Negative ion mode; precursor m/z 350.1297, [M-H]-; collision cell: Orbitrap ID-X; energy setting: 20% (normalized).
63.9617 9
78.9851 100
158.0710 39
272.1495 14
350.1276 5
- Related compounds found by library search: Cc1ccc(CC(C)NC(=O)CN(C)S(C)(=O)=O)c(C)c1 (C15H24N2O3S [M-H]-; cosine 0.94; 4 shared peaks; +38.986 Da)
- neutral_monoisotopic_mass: 351.1365
- Molecular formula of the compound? C15H21N5O3S
- Moieties: amide, sulfonamide, pyridine, pyrazole
- Tentative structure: Cc1cc(-c2ccncc2)nn1CCNC(=O)CN(C)S(C)(=O)=O
